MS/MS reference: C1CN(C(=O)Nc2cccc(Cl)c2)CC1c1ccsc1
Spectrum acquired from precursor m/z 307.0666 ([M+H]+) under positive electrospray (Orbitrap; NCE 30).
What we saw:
strong (above 30% of base peak): 137.0418 [C8H9S+]; 154.0683 [C8H12NS+]
medium (5-30%): 44.0495 [C2H6N+]; 180.0477 [C9H10NOS+]; 307.0665 [C15H16ClN2OS+]
